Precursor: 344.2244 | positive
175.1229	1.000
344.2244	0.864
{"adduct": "[M+H]+", "formula": "C19H26FN5", "fragments": "175.1229 C11H15N2+", "rdbe": "9", "groups": "tertiary amine, pyridine, piperidine, pyrimidine, aryl fluoride", "smiles": "CC(C)c1ncnc(N(C)C2CCCN(Cc3ccccn3)C2)c1F", "instrument": "Orbitrap ID-X", "collision_energy": "20% (normalized)"}
